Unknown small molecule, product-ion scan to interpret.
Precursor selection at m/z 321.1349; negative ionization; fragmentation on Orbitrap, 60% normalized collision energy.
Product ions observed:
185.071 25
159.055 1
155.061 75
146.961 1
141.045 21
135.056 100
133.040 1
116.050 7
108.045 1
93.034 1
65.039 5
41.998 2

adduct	[M-H]-
formula	C18H18N4O2
smiles	O=C(NCCn1cnc(C2CC2)cc1=O)c1ccc2cc[nH]c2c1
